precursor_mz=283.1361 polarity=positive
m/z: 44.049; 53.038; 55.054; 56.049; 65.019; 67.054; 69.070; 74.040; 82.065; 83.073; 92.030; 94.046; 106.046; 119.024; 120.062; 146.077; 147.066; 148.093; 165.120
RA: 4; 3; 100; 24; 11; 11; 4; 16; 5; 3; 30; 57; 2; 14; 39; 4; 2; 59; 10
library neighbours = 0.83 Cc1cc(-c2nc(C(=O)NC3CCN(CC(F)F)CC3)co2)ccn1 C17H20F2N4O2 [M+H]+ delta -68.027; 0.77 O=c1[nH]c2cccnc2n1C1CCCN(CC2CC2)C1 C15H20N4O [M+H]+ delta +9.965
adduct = [M+H]+
formula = C13H16F2N4O
smiles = C(=O)(NC1CCN(CC(F)F)CC1)c1ccc(C#N)[nH]1
instrument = Orbitrap ID-X
collision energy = 60% (normalized)
